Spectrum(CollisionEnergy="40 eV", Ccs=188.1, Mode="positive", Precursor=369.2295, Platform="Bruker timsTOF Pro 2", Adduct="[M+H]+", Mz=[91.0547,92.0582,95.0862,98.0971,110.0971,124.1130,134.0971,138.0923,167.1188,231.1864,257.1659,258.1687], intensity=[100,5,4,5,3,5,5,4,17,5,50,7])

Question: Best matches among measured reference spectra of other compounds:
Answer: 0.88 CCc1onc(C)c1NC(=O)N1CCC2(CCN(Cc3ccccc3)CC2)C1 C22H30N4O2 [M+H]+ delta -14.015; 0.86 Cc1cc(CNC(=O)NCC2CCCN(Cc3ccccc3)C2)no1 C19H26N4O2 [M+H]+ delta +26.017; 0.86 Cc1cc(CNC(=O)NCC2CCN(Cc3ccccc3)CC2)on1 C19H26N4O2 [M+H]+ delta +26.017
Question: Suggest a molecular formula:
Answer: C21H28N4O2
Question: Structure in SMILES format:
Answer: N1(Cc2ccccc2)CCCC2(CCN(C(=O)Nc3c(C)noc3C)C2)C1
